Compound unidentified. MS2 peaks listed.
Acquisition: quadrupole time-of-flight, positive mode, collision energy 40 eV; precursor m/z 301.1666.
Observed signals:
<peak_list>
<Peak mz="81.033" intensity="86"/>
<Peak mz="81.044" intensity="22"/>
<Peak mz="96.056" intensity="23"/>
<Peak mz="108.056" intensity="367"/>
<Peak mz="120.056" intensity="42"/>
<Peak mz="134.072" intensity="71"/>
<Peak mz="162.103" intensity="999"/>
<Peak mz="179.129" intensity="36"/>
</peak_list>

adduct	[M+H]+
neutral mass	300.1586
fragments	179.129 C9H15N4+, 162.103 C9H12N3+, 134.072 C7H8N3+, 120.056 C6H6N3+, 108.056 C5H6N3+, 81.033 C5H5O+
formula	C16H20N4O2
groups	amide, aniline nitrogen, pyrrolidine, furan
smiles	C(Cc1ccco1)C(=O)NCC1CCCN1c1cccnn1
name	3-(furan-2-yl)-N-{[1-(pyridazin-3-yl)pyrrolidin-2-yl]methyl}propanamide
